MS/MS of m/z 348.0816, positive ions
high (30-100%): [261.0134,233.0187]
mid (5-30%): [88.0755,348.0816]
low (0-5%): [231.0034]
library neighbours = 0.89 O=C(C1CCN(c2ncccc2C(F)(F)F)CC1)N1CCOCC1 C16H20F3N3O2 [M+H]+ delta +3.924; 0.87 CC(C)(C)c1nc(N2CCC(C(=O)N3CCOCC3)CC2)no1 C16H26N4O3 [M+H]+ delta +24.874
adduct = [M+H]+
formula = C18H18ClNO2S
fragments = 261.0134 C14H10ClOS+; 233.0187 C13H10ClS+; 88.0755 C4H10NO+
smiles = O=C(Cc1cc(Cl)ccc1Sc1ccccc1)N1CCOCC1
instrument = Orbitrap ID-X
collision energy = 15% (normalized)
